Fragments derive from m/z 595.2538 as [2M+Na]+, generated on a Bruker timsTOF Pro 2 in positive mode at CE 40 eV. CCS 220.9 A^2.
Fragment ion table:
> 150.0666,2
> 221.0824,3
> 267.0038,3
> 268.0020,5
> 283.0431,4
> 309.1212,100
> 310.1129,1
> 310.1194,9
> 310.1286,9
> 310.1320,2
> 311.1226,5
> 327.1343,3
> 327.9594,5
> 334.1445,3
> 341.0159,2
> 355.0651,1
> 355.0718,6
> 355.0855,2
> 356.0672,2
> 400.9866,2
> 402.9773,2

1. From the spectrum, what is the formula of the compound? C16H18N2O3
2. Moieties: carboxylic acid, amide, benzene ring, indole, piperidine
3. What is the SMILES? O=C(O)C1CCCN(C(=O)Cn2ccc3ccccc32)C1
